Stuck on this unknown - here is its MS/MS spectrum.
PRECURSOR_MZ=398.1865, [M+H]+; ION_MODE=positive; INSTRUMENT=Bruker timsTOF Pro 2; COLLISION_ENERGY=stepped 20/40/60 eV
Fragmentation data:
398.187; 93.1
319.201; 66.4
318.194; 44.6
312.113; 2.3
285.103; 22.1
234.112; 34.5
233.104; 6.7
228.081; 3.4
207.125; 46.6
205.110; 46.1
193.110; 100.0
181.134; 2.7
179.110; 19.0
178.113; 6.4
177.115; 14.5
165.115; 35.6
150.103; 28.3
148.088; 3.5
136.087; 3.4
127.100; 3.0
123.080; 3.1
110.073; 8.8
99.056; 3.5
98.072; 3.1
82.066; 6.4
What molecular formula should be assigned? C17H27N5O4S. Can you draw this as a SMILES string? Cn1nccc1N1CCCC(N(CC(=O)NC2CCCC2)S(C)(=O)=O)C1=O.
